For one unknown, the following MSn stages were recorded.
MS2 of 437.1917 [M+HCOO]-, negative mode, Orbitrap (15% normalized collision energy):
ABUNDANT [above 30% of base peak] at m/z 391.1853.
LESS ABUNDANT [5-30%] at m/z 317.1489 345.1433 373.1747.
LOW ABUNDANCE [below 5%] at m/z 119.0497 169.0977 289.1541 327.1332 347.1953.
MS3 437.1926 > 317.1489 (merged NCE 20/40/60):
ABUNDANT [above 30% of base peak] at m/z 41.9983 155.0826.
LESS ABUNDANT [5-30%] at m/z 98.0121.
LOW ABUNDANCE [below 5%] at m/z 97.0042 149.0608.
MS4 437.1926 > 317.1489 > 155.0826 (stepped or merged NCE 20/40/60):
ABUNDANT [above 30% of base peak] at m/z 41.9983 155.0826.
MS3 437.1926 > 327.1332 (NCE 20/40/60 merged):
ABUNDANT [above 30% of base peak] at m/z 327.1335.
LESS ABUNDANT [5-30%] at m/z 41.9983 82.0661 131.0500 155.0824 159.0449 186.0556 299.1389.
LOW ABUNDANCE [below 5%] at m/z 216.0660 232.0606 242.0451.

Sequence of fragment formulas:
C21H29N2O8- -(C4H8O4)-> C17H21N2O4- -(C10H10O2)-> C7H11N2O2-
C21H29N2O8- -(C3H10O4)-> C18H19N2O4-
1. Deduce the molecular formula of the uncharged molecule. C20H28N2O6
2. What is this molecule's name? JPM-OEt
3. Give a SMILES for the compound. CCOC(=O)C1OC1C(=O)NC(CC(C)C)C(=O)NCCc1ccc(O)cc1
